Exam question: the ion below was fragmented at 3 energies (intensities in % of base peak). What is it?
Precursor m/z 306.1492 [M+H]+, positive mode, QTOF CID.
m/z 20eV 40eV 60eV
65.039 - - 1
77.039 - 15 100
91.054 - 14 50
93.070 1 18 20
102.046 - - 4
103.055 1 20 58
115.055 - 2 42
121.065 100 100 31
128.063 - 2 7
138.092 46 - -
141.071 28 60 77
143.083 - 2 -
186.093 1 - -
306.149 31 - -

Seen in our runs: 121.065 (C8H9O+) tops the low-energy scan, 77.039 (C6H5+) tops the high-energy scan.
FORMULA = C20H19NO2
SMILES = O=C(Cc1cccc2ccccc12)NCCc1ccc(O)cc1
